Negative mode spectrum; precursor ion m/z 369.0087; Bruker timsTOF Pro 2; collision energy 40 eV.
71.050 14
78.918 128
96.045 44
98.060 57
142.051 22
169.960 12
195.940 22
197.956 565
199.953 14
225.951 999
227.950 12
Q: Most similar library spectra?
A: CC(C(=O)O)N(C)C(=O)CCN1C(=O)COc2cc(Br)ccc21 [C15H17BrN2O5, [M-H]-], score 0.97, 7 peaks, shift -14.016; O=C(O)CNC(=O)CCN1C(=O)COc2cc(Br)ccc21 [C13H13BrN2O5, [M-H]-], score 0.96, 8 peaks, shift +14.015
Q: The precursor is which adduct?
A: [M-H]-
Q: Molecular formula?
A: C14H15BrN2O5
Q: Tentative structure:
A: CN(CC(=O)O)C(=O)CCN1C(=O)COc2cc(Br)ccc21
